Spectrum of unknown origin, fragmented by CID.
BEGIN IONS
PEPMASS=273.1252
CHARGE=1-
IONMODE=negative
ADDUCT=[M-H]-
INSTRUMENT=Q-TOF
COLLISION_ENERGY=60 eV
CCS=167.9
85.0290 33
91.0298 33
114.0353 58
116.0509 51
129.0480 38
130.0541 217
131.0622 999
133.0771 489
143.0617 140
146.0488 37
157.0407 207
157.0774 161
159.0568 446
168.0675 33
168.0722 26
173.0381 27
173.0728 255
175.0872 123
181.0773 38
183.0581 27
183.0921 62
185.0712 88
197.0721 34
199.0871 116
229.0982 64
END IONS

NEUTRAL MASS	274.1317
FRAGMENTS	173.0728 C10H9N2O-, 159.0568 C9H7N2O-, 133.0771 C8H9N2-, 131.0622 C8H7N2-, 130.0541 C8H6N2-
FORMULA	C15H18N2O3
GROUPS	amide, benzene ring
SMILES	CC(=O)N1CCc2c(NC(=O)C3CCOC3)cccc21
NAME	(3R)-N-(1-acetyl-2,3-dihydro-1H-indol-4-yl)oxolane-3-carboxamide
